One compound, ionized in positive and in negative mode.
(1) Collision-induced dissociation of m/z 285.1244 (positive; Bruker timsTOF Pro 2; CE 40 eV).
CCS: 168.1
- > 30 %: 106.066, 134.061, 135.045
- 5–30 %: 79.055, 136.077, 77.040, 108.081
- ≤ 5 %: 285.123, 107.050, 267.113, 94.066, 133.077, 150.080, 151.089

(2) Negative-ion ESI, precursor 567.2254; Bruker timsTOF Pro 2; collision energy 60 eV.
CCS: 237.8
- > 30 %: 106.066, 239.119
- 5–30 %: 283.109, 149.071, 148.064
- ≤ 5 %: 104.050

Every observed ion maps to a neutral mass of 284.1171 from 285.1244 as [M+H]+, 284.1163 from 567.2254 as [2M-H]-.
1. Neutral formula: C16H16N2O3
2. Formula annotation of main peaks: from the [2M-H]- precursor, 283.109 C16H15N2O3-; 239.119 C15H15N2O-; 149.071 C8H9N2O-; 106.066 C7H8N-; 104.050 C7H6N-
3. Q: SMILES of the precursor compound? Cc1ccc(C(=O)NCc2cccc(C(=O)O)c2)c(C)n1
